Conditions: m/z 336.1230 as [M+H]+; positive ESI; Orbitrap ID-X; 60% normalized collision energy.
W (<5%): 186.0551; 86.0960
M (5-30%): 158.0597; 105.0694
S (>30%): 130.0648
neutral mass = 335.1158
precursor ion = C20H18NO4+
fragments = 186.0551 C11H8NO2+; 158.0597 C10H8NO+; 130.0648 C9H8N+; 105.0694 C8H9+
formula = C20H17NO4
rdbe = 13
groups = ester; ketone; benzene ring; pyridine
smiles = Cc1ccc(C(=O)COC(=O)c2cc(=O)[nH]c3ccc(C)cc23)cc1
